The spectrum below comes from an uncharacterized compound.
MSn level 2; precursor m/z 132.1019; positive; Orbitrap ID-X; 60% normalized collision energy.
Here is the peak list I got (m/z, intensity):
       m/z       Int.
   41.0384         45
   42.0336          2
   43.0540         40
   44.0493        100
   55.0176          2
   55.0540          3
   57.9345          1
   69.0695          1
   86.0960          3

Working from [M+H]+: M = 132.1019 - 1.0073 = 131.0946 Da.
C6H13NO2 is the only composition matching at 5 ppm (delta 0.0 ppm, RDBE 1).
Which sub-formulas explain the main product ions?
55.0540 C4H7+, loss of C2H7NO2
44.0493 C2H6N+, loss of C4H8O2
43.0540 C3H7+, loss of C3H7NO2
41.0384 C3H5+, loss of C3H9NO2
Substructures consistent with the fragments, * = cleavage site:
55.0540 *CC(C)C
Record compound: L-leucine [C6H13NO2] CC(C)CC(N)C(=O)O
What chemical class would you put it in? Carboxylic acids and derivatives / Amino acids, peptides, and analogues
